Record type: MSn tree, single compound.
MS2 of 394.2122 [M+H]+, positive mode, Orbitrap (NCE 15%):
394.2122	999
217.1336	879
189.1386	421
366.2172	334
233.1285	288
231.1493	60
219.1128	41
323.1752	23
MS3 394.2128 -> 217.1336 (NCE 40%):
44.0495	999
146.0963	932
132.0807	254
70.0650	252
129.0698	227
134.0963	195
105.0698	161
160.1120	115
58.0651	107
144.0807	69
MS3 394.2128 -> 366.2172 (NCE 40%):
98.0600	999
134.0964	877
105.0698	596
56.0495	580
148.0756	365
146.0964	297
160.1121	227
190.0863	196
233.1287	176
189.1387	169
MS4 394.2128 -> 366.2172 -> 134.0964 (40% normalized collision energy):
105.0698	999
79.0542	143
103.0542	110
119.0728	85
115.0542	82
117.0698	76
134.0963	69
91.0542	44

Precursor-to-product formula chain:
C23H28N3O3+ -(C10H11NO2)-> C13H17N2O+
C23H28N3O3+ -(CO)-> C22H28N3O2+ -(C13H16N2O2)-> C9H12N+
What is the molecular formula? C23H27N3O3. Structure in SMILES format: O=C1NCCCN(CCC(=O)N2CCOc3ccccc32)C1Cc1ccccc1. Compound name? 3-benzyl-4-[3-(3,4-dihydro-2H-1,4-benzoxazin-4-yl)-3-oxopropyl]-1,4-diazepan-2-one.
